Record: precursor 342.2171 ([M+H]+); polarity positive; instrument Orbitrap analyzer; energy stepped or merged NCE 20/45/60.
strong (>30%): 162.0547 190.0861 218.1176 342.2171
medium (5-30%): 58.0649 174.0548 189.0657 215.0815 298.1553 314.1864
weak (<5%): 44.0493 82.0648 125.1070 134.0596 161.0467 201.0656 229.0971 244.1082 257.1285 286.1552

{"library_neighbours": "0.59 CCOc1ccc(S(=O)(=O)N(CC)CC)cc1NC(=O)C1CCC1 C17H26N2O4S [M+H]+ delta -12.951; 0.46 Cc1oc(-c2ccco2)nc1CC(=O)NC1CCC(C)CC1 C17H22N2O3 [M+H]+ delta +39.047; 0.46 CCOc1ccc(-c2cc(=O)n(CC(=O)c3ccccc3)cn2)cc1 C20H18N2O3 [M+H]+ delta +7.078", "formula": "C20H27N3O2", "fragments": "314.1864 C18H24N3O2+, 298.1553 C17H20N3O2+, 218.1176 C13H16NO2+, 190.0861 C11H12NO2+, 58.0649 C3H8N+", "smiles": "C1C2CN(c3ccnc4cc(OCC)c(OCC)cc34)CC2CN1C"}
